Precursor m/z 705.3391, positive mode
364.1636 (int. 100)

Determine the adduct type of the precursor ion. [2M+Na]+. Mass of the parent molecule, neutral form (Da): 341.1739. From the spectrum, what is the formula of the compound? C19H23N3O3. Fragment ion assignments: 364.1636 C19H23N3NaO3+. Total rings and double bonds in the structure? 10. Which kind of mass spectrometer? Bruker timsTOF Pro 2. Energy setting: stepped 20/40/60 eV. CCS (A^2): 260.1.
